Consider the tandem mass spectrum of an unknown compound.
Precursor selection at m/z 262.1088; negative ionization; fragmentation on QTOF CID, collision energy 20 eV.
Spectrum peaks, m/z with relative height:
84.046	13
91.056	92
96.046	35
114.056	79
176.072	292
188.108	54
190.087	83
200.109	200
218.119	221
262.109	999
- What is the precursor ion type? [M-H]-
- Determine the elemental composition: C14H17NO4
- Functional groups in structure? carboxylic acid; amide; benzene ring
- Top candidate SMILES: O=C(O)c1cccc(CCNC(=O)C2CCCO2)c1
